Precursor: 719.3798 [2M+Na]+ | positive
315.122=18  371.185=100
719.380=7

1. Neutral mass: 348.1950
2. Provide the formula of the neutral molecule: C21H24N4O
3. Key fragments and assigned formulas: 371.185 C21H24N4NaO+, 315.122 C17H16N4NaO+
4. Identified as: 1-tert-butyl-N-(2,2-diphenylethyl)-1H-1,2,4-triazole-3-carboxamide
5. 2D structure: CC(C)(C)n1cnc(C(=O)NCC(c2ccccc2)c2ccccc2)n1
6. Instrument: Bruker timsTOF Pro 2
7. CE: 20/40/60 eV combined
8. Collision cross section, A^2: 287.2
